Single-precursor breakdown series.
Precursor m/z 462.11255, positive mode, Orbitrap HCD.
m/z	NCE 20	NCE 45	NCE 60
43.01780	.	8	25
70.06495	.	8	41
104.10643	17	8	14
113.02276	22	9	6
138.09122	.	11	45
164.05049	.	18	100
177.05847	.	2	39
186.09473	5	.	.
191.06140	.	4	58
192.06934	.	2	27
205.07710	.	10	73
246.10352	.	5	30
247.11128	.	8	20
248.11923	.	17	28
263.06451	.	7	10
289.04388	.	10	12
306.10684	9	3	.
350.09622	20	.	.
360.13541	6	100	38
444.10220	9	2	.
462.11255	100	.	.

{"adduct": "[M+H]+", "formula": "C21H20FN3O6S", "class": "Quinoline carboxylic acids", "smiles": "Cc1oc(=O)oc1CN1CCN(c2cc3c(cc2F)c(=O)c(C(=O)O)c2n3C(C)S2)CC1", "name": "Prulifloxacin"}
